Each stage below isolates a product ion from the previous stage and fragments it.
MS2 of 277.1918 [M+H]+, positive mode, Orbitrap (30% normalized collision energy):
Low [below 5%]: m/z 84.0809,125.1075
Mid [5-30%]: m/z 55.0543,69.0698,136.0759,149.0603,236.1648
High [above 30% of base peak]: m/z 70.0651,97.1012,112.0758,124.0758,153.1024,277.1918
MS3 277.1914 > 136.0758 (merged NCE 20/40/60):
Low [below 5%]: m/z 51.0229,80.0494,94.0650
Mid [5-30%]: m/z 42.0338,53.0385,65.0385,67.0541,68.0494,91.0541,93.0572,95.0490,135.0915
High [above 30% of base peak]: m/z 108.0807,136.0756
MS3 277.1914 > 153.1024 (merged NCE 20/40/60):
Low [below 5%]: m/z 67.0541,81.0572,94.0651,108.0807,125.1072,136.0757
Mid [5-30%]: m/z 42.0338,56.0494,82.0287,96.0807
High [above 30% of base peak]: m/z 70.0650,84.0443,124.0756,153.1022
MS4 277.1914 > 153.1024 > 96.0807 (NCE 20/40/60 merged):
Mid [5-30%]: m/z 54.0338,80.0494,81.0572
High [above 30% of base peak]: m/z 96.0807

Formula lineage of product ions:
C16H25N2O2+ -(C8H15NO)-> C8H10NO+
C16H25N2O2+ -(C8H12O)-> C8H13N2O+ -(C2H3NO)-> C6H10N+
1. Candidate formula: C16H24N2O2
2. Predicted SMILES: Cc1cc(C2CCCN2C(=O)C2CCCCCC2)on1
